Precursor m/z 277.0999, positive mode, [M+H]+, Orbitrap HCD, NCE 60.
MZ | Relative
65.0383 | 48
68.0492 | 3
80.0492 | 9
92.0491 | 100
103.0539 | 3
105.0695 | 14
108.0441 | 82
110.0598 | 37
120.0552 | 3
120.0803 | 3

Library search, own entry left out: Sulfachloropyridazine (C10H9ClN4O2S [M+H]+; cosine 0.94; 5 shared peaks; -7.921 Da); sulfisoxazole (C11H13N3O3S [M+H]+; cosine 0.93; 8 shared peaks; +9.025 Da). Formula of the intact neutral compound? C14H16N2O2S. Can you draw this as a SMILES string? Nc1ccc(S(=O)(=O)NCCc2ccccc2)cc1.
